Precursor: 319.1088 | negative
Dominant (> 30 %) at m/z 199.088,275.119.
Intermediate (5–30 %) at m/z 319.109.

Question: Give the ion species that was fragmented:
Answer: [M-H]-
Question: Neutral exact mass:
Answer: 320.1161
Question: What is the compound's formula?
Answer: C19H16N2O3
Question: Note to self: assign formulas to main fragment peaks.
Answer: 275.119 C18H15N2O-, 199.088 C12H11N2O-
Question: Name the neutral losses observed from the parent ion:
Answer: CO2 (carbon dioxide) to 275.119
Question: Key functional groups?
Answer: carboxylic acid; benzene ring; pyrimidine
Question: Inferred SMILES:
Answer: Cc1nc(=O)c(-c2ccccc2)c(C)n1-c1cccc(C(=O)O)c1
Question: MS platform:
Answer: Orbitrap ID-X
Question: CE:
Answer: stepped or merged NCE 20/30/60
